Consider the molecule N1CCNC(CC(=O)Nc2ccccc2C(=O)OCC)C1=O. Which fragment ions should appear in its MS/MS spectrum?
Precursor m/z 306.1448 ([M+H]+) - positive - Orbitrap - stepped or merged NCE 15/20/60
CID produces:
- Large (over 30%): 99.055 [C4H7N2O+] / 141.065 [C6H9N2O2+]
- Medium (5 to 30%): 71.060 [C3H7N2+] / 306.145 [C15H20N3O4+]
